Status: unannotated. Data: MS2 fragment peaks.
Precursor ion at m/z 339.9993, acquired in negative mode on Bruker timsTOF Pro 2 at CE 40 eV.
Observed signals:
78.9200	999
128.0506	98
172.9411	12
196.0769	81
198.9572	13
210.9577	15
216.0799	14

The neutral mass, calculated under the [M-H]- assumption, is 339.9993 + 1.0073 = 341.0066 Da.
Allowing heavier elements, C14H13BrFNO3 fits at +0.9 ppm (RDBE 8).
The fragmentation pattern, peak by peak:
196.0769 C13H10NO-, loss of CH2BrFO2
128.0506 C9H6N-, loss of C5H6BrFO3
78.9200 Br-, loss of C14H12FNO3; bromide
ID: O=C(O)C1CC1C(=O)N1CCc2c(ccc(Br)c2F)C1  FORMULA: C14H13BrFNO3
Stereochemistry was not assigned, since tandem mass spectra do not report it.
